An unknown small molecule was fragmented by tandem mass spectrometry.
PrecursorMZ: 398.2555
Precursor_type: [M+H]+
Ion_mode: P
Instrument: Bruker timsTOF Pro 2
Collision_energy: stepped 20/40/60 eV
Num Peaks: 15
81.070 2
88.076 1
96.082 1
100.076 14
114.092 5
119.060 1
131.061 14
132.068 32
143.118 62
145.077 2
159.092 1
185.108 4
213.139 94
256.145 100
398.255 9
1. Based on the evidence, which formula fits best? C22H31N5O2
2. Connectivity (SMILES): O=C(NC(c1nc2ccccc2[nH]1)C1CCCCC1)N1CC(N2CCC(O)C2)C1
